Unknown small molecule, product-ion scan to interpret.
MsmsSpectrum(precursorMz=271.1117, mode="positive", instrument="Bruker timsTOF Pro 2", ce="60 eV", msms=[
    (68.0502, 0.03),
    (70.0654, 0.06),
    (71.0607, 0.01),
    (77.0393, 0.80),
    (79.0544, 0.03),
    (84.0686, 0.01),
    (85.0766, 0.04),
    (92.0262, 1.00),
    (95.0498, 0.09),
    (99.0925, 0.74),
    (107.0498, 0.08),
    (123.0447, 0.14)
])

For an [M+H]+ ion, the uncharged species has mass 271.1117 - 1.0073 = 270.1044 Da.
27 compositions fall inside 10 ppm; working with C12H18N2O3S (+2.3 ppm; RDBE 5).
Candidate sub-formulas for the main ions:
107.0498 C7H7O+, loss of C5H12N2O2S
99.0925 C5H11N2+, loss of C7H8O3S
95.0498 C6H7O+, loss of C6H12N2O2S
92.0262 C6H4O+, loss of C6H15N2O2S
85.0766 C4H9N2+, loss of C8H10O3S
77.0393 C6H5+, loss of C6H14N2O3S; phenyl
70.0654 C4H8N+, loss of C8H11NO3S
Structural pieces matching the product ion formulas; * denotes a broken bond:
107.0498 *c1ccc(OC)cc1
99.0925 *N1CCCNCC1
95.0498 *Oc1ccc(*)cc1
92.0262 *Oc1ccc(*)cc1
It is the C12H18N2O3S compound drawn as c1(S(=O)(=O)N2CCCNCC2)ccc(OC)cc1.
